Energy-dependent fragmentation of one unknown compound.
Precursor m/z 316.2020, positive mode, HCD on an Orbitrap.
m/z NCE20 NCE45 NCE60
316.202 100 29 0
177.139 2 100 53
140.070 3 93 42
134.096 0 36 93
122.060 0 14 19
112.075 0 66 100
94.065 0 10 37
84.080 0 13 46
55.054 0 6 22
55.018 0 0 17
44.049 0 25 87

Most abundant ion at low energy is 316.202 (C18H26N3O2+); at high energy it is 112.075 (C6H10NO+).
{"adduct": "[M+H]+", "fragments": "177.139 C11H17N2+; 140.070 C7H10NO2+; 134.096 C9H12N+; 122.060 C7H8NO+; 112.075 C6H10NO+; 94.065 C6H8N+; 84.080 C5H10N+; 55.054 C4H7+", "formula": "C18H25N3O2", "smiles": "CN1CCC(C(=O)N2CCC(Cc3cccnc3)CC2)CC1=O"}
